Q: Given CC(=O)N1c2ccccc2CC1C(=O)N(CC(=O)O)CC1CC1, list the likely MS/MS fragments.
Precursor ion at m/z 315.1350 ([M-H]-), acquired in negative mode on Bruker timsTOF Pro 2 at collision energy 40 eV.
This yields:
#1 116.0510 84 <C8H6N->
#2 128.0718 2 <C6H10NO2->
#3 142.0664 2 <C10H8N->
#4 144.0448 7 <C9H6NO->
#5 146.0606 6 <C9H8NO->
#6 158.0612 100 <C10H8NO->
CCS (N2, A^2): 176.2
